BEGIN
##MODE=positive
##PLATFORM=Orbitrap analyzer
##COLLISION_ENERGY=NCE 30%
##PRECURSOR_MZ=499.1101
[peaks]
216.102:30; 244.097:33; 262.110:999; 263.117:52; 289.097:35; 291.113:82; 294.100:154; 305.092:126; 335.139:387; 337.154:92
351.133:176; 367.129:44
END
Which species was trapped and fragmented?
[M+H]+
Exact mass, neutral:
498.1032
Molecular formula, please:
C23H22N4O5S2
Best-matching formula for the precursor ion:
C23H23N4O5S2+
Predicted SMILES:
C1(C)(C(=O)OCC)C=C(Nc2ccc(S(=O)(=O)Nc3nccs3)cc2)C(=O)N1c1ccccc1
